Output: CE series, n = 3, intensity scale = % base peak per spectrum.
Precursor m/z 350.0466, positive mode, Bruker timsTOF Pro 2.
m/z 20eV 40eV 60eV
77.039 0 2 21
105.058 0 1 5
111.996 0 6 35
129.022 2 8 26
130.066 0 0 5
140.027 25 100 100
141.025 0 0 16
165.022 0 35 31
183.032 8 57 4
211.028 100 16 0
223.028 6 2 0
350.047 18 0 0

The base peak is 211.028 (C9H8ClN2O2+) when the collision energy is low and 140.027 (C7H7ClN+) when it is high.
Adduct: [M+H]+. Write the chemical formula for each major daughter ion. 211.028 C9H8ClN2O2+; 183.032 C8H8ClN2O+; 165.022 C8H6ClN2+; 140.027 C7H7ClN+; 129.022 C5H6ClN2+; 111.996 C5H3ClN+; 77.039 C6H5+. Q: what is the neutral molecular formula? C16H13Cl2N3O2. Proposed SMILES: O=C(Nc1ccc(Cl)cn1)C1CC(=O)N(c2ccccc2Cl)C1. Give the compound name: 1-(2-chlorophenyl)-N-(5-chloropyridin-2-yl)-5-oxopyrrolidine-3-carboxamide.
